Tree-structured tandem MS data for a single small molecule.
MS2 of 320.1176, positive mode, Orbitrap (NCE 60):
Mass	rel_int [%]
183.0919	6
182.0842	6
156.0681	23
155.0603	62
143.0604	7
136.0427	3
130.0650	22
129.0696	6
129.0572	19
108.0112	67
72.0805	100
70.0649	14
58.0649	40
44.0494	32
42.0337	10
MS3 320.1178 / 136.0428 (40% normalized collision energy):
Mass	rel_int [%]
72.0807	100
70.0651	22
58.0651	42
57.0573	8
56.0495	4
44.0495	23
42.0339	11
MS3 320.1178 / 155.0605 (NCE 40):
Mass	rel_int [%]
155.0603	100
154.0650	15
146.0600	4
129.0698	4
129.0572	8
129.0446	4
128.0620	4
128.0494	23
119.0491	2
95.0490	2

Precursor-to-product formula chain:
C14H18N5O2S+, minus C10H8N4 gives C4H10NO2S+
{"adduct": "[M+H]+", "formula": "C14H17N5O2S", "smiles": "CN(C)S(=O)(=O)CCn1cc(-c2ccc3[nH]ccc3c2)nn1"}
